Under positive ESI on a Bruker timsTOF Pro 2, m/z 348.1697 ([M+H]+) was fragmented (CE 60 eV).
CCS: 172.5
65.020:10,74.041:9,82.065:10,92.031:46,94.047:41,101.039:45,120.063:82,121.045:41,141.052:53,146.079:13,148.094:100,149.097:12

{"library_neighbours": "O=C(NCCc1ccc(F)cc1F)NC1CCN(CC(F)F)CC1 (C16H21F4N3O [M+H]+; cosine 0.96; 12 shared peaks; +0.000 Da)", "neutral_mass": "347.1621", "candidate_formulas": "C16H21F4N3O (+1.0 ppm), C14H18FN9O (+1.7 ppm), C11H22FN9OS (-8.0 ppm); 49 CHNOPSFCl formulas within 10 ppm", "formula": "C16H21F4N3O", "precursor_ion": "C16H22F4N3O+", "name": "3-[1-(2,2-difluoroethyl)piperidin-4-yl]-1-[2-(2,6-difluorophenyl)ethyl]urea", "smiles": "O=C(NCCc1c(F)cccc1F)NC1CCN(CC(F)F)CC1"}
